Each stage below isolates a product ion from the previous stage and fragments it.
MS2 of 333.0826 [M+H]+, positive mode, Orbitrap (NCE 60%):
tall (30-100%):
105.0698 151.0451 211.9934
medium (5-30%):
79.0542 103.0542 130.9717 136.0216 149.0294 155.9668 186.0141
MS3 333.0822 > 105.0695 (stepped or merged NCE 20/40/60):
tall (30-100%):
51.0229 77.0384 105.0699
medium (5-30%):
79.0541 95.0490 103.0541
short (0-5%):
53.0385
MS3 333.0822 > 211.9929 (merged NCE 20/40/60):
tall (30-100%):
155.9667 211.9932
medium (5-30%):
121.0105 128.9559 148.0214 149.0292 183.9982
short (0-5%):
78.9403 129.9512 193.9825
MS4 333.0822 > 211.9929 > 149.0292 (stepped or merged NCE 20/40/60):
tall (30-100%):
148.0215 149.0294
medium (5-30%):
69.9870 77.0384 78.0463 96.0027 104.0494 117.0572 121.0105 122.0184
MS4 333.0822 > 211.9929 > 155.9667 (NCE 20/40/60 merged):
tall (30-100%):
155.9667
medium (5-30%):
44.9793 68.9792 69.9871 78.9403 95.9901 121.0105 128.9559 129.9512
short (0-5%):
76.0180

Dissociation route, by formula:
C17H18ClN2OS+ -(C9H9ClN2OS)-> C8H9+
C17H18ClN2OS+ -(C8H11N)-> C9H7ClNOS+ -(CClO)-> C8H7NS+
C17H18ClN2OS+ -(C8H11N)-> C9H7ClNOS+ -(C3H4O)-> C6H3ClNS+
formula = C17H17ClN2OS
smiles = CCn1c(C(=O)NCCc2ccccc2)cc2sc(Cl)cc21
